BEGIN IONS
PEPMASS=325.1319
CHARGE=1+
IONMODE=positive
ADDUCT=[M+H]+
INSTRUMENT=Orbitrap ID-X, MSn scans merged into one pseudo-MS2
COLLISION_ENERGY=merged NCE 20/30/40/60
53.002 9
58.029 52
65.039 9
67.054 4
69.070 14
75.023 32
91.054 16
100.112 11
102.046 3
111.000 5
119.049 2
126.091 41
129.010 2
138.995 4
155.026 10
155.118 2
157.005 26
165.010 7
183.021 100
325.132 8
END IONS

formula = C16H21ClN2O3
smiles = CN(C(=O)NCc1cc(Cl)c2c(c1)OCCO2)C1CCCC1
